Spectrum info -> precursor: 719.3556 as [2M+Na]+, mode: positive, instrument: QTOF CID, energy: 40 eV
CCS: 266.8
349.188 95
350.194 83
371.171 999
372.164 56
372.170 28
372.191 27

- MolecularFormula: C22H24N2O2
